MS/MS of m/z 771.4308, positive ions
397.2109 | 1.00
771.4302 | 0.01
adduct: [2M+Na]+
formula: C21H30N2O4
instrument: Bruker timsTOF Pro 2
collision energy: stepped 20/40/60 eV
ccs: 265.9
